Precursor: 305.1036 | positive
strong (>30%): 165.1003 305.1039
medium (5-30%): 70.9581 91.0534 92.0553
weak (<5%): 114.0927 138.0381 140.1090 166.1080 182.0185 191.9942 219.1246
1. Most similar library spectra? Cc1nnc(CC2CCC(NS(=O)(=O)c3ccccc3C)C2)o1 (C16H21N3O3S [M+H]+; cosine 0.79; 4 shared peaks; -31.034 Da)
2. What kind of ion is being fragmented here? [M+Na]+
3. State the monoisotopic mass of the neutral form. 282.1150
4. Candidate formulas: C12H18N4O2S (-2.4 ppm), C11H22O6S (+2.4 ppm), C20H14N2 (-4.7 ppm), C9H17ClF2N6 (-9.7 ppm); 27 CHNOPSFCl formulas within 10 ppm
5. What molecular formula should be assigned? C12H18N4O2S
6. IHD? 6
7. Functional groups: amide, urea, thiazole
8. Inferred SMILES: CC(=O)N1CCCN(C(=O)Nc2nc(C)cs2)CC1
9. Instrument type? Bruker timsTOF Pro 2
10. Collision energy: 20/40 eV combined
11. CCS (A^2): 163.2
